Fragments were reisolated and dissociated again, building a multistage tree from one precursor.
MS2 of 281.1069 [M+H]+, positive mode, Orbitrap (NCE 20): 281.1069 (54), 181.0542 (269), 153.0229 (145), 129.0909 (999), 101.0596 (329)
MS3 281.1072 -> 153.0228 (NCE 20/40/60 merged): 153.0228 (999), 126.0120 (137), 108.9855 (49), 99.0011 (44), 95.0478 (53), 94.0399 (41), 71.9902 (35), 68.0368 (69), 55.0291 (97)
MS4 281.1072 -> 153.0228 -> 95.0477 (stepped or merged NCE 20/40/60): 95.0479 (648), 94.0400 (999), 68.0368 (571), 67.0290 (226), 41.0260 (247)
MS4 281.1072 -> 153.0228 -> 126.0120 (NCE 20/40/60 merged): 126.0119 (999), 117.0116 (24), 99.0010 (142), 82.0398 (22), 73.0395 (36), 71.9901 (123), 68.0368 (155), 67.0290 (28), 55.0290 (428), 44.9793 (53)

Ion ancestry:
C12H17N4O2S+ -(C7H12O2)-> C5H5N4S+ -(CHN)-> C4H4N3S+
1. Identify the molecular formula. C12H16N4O2S
2. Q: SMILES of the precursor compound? CCOC(=O)CCC(C)Sc1nc2ncncc2[nH]1
